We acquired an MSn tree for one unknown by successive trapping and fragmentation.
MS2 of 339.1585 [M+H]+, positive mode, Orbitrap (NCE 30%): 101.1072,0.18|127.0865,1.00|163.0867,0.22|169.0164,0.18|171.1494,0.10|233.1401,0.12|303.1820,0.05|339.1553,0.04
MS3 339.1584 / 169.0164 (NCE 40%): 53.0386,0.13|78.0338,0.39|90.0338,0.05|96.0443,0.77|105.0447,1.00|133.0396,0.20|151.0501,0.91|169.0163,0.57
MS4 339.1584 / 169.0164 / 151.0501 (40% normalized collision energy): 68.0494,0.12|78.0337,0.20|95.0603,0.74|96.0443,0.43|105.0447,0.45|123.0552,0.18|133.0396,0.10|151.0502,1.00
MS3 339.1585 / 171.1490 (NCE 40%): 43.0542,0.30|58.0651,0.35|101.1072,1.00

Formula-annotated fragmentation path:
C16H24ClN4O2+, minus C9H18N2O gives C7H6ClN2O+
C16H24ClN4O2+, minus C7H5ClN2O gives C9H19N2O+
1. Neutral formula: C16H23ClN4O2
2. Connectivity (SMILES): Cc1c(Cl)cncc1NC(=O)N1CCCN(C(=O)C(C)C)CC1
